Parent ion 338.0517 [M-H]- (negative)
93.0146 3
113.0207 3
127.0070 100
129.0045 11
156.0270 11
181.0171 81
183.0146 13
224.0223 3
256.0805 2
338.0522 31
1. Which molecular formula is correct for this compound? C15H12ClF2N3O2
2. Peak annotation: 224.0223 C9H7ClN3O2-; 181.0171 C8H6ClN2O-; 156.0270 C7H4F2NO-; 127.0070 C5H4ClN2-; 93.0146 C6H2F-
3. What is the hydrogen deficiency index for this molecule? 10
4. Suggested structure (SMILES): Fc1ccc(C(=O)NCCC(=O)Nc2ccc(Cl)cn2)c(F)c1
5. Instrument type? Bruker timsTOF Pro 2
6. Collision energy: stepped 20/40/60 eV
7. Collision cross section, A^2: 172.2
